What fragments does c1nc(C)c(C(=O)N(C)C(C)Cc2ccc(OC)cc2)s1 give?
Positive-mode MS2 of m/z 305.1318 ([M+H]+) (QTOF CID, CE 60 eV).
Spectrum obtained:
Mid [5-30%]: 73.011; 77.039 [C6H5+]; 78.047 [C6H6+]; 100.022 [C4H6NS+]; 126.038; 134.073 [C9H10O+] | High [30-100%]: 91.055 [C7H7+]; 121.065 [C8H9O+]
